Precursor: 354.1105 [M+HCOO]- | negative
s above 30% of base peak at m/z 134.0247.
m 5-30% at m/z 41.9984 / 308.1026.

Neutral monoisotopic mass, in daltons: 309.1113. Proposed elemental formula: C17H15N3O3. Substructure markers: 41.9984 = cyanate. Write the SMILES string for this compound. O=C(CCn1c(=O)oc2ccccc21)NN=Cc1ccccc1. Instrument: Orbitrap ID-X, MSn scans merged into one pseudo-MS2. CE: stepped or merged NCE 15/20/40/60.
